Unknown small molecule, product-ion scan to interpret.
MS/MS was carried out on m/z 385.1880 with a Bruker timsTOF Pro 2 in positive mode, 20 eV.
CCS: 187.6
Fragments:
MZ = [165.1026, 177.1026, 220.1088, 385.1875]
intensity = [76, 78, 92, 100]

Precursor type [M+H]+; M(neutral) = 385.1880 - 1.0073 = 384.1807 Da.
Formula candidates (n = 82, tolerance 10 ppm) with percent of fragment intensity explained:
C17H25FN4O5 -0.5 ppm, 100%
C13H24N10O2S +0.7 ppm, 100%
C18H29N2O5P -1.8 ppm, 100%
C19H29ClN2O4 -2.2 ppm, 100%
C20H24N4O4 +2.5 ppm, 100%
Rather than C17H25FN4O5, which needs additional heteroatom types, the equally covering C20H24N4O4 is selected (+2.5 ppm, RDBE 11).
The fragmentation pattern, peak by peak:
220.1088 C11H14N3O2+, loss of C9H11NO2
177.1026 C10H13N2O+, loss of C10H12N2O3
165.1026 C9H13N2O+, loss of C11H12N2O3
Our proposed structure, O=C(NCc1cccnc1N1CCOCC1)NCC1COc2ccccc2O1, matches the formula C20H24N4O4.
Chiral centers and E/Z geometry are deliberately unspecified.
